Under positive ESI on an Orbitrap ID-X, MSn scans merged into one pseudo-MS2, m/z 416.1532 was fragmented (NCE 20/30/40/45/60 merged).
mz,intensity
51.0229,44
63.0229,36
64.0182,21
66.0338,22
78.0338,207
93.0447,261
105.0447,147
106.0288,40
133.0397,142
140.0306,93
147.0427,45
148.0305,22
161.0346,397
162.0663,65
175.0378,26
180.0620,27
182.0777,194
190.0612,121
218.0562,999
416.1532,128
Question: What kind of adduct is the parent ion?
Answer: [M+H]+
Question: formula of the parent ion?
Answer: C20H20F2N5O3+
Question: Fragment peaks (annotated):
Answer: 218.0562 C10H8N3O3+; 161.0346 C8H5N2O2+; 93.0447 C5H5N2+
Question: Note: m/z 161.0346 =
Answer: C8H5N2O2+
Question: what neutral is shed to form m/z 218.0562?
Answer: C10H12F2N2
Question: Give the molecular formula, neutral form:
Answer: C20H19F2N5O3
Question: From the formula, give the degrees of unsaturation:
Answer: 13
Question: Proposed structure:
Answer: Cn1c(=O)c2cc(C(=O)NC3CCN(c4ccc(F)cc4F)C3)cnc2n(C)c1=O
